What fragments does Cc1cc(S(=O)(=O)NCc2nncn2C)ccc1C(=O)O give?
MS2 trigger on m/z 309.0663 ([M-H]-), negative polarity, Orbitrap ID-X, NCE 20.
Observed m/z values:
M/Z,height (%),assignment
265.0765,100,C11H13N4O2S-
309.0666,20,C12H13N4O4S-
155.0175,10,C7H7O2S-
55.0301,5,
